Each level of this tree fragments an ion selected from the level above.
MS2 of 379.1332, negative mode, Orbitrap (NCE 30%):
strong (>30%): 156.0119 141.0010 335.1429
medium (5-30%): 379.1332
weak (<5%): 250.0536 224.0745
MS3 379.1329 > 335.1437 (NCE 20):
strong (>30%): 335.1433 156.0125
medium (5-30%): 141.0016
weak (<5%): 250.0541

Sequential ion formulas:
C18H23N2O5S- -(CO2)-> C17H23N2O3S-
What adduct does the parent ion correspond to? [M-H]-
Formula: C18H24N2O5S
Proposed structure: C=CCC(C)NC(=O)C1CCN(S(=O)(=O)c2ccc(C(=O)O)cc2)CC1
